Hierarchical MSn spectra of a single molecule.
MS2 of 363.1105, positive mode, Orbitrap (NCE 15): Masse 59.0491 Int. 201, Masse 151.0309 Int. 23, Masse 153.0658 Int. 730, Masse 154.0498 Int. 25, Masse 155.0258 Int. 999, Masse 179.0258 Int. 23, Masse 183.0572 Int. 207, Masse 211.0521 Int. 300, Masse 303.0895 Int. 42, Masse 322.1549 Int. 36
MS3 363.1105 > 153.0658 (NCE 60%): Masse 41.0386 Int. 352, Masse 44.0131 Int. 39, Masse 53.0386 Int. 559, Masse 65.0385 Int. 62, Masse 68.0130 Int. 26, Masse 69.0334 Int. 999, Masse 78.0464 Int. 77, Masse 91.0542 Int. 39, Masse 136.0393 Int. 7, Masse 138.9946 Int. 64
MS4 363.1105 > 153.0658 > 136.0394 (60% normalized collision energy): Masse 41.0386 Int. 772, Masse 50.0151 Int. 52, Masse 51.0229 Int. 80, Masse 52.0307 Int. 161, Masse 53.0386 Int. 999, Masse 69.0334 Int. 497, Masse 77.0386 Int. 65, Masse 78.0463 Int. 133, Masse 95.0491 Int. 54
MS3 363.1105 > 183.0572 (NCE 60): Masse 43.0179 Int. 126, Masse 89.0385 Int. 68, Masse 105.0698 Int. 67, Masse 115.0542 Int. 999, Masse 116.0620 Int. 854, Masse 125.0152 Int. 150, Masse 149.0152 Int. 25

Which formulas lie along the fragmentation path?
C18H20ClN2O4+ -(C11H11ClO2)-> C7H9N2O2+ -(H3N)-> C7H6NO2+
C18H20ClN2O4+ -(C8H8N2O3)-> C10H12ClO+
How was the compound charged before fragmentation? [M+H]+. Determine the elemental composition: C18H19ClN2O4. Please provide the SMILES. CCC(NC(=O)c1cc(C2CC2)on1)(C(=O)OC)c1ccc(Cl)cc1.
